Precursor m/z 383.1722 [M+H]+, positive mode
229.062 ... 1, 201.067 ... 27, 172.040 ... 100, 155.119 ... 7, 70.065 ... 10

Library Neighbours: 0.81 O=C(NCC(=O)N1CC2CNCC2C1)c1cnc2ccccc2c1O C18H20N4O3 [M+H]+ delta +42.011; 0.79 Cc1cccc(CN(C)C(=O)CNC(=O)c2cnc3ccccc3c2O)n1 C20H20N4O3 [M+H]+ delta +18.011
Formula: C20H22N4O4
Smiles: C(=O)(NCC(=O)N1CCCC1C(=O)NC1CC1)c1cnc2ccccc2c1O
Instrument: Bruker timsTOF Pro 2
Collision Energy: 40 eV
Ccs: 195.3
